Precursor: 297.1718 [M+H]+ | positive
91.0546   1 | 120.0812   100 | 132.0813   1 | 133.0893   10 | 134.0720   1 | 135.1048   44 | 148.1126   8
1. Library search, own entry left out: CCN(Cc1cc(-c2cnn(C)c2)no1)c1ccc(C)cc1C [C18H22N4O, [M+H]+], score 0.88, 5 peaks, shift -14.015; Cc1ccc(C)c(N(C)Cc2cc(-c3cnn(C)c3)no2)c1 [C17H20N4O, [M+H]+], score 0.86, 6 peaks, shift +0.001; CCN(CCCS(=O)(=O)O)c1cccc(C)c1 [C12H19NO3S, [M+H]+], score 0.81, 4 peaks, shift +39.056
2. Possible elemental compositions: C9H22ClFN8 (+1.8 ppm), C17H20N4O (+2.7 ppm), C13H25FO6 (+3.4 ppm), C12H26FN2O3P (-6.7 ppm), C13H26ClFN2O2 (-7.3 ppm); 20 CHNOPSFCl formulas within 10 ppm
3. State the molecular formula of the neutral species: C17H20N4O
4. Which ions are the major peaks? 135.1048 C9H13N+; 133.0893 C9H11N+; 120.0812 C8H10N+
5. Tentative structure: CCc1cccc(C)c1NCc1cc(-c2cnn(C)c2)no1
6. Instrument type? Bruker timsTOF Pro 2
7. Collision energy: 40 eV
8. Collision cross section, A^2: 178.5
